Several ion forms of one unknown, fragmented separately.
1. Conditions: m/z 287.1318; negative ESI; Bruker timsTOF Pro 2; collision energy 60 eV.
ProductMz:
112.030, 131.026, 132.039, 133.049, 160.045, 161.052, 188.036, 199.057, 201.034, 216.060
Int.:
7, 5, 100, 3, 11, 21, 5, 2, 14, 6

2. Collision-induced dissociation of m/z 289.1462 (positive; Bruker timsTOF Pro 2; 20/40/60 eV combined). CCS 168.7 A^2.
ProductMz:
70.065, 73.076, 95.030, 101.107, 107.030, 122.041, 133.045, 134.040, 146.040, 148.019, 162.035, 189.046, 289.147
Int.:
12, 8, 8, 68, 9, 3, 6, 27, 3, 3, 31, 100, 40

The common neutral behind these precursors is 288.1391 from 287.1318 as [M-H]-, 288.1389 from 289.1462 as [M+H]+.
Formula: C15H17FN4O
Fragments: from the [M-H]- precursor, 216.060 C11H7FN3O-; 161.052 C9H6FN2-; 160.045 C9H5FN2-; 131.026 C7H3N2O-
Smiles: N1CCC(N(C)C(=O)c2c[nH]nc2-c2ccc(F)cc2)C1
Name: 3-(4-fluorophenyl)-N-methyl-N-(pyrrolidin-3-yl)-1H-pyrazole-4-carboxamide
